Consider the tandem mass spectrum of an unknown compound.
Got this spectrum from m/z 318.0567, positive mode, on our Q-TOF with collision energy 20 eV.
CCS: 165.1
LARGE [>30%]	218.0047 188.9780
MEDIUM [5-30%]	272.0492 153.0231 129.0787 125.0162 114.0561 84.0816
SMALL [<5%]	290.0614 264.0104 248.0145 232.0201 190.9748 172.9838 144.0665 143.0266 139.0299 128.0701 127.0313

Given [M+H]+, one obtains M = 318.0567 - 1.0073 = 317.0494 Da.
Formula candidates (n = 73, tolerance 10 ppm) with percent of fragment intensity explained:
C9H17FNO6PS -1.3 ppm, 100%
C10H10F2N5O3P +1.5 ppm, 100%
C13H16ClNO4S +1.8 ppm, 100%
C12H16NO5PS +2.3 ppm, 100%
C11H12FN3O5S +4.0 ppm, 99%
Explained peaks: C13H16ClNO4S ties C10H10F2N5O3P. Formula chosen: C13H16ClNO4S (+1.8 ppm, RDBE 6).
Fragment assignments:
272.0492 C12H15ClNO2S+, loss of formic acid (or H2O + CO) (CH2O2)
218.0047 C8H9ClNO2S+, loss of C5H8O2
188.9780 C7H6ClO2S+, loss of C6H11NO2
129.0787 C6H11NO2+, loss of C7H6ClO2S
125.0162 C7H6Cl+, loss of C6H11NO4S; chlorobenzyl
114.0561 C5H8NO2+, loss of C8H9ClO2S
84.0816 C5H10N+, loss of C8H7ClO4S
Which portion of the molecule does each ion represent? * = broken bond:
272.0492 *CN(CC1CC1)S(=O)(=O)c1ccc(Cl)cc1C
188.9780 *S(=O)(=O)c1ccc(Cl)cc1C
129.0787 *N(CC(=O)O)CC1CC1
125.0162 *c1ccc(Cl)cc1C
Result: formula C13H16ClNO4S, SMILES Cc1cc(Cl)ccc1S(=O)(=O)N(CC(=O)O)CC1CC1
